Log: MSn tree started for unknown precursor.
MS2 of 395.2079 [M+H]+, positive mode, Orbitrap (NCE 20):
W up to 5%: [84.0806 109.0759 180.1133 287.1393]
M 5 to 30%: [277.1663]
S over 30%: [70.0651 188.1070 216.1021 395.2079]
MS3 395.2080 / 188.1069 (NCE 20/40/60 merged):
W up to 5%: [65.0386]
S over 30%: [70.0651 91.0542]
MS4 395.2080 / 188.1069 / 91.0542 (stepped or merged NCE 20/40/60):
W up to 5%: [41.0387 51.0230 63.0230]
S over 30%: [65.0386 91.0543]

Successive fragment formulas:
C22H27N4O3+, minus C10H13N3O2 gives C12H14NO+, minus C5H7NO gives C7H7+
{"formula": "C22H26N4O3", "smiles": "O=C(CCNC(=O)C1CCCN1C(=O)Cc1ccccc1)NCc1cccnc1"}
